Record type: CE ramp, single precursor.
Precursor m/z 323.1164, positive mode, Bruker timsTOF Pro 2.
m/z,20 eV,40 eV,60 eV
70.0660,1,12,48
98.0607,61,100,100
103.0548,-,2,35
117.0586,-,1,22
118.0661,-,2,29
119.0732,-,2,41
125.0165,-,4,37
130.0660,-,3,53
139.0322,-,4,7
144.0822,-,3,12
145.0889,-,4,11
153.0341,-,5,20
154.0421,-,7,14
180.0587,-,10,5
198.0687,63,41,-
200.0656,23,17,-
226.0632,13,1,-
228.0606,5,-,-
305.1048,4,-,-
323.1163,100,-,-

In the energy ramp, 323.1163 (C16H20ClN2O3+) starts as the base peak and 98.0607 (C5H8NO+) ends as it.
adduct: [M+H]+
fragments: 226.0632 C11H13ClNO2+; 198.0687 C10H13ClNO+; 154.0421 C8H9ClN+; 145.0889 C10H11N+; 144.0822 C10H10N+; 130.0660 C9H8N+; 125.0165 C7H6Cl+; 119.0732 C8H9N+
formula: C16H19ClN2O3
smiles: O=C1CCCC(C(=O)N2CCOC(c3cccc(Cl)c3)C2)N1
name: (6R)-6-[2-(3-chlorophenyl)morpholine-4-carbonyl]piperidin-2-one
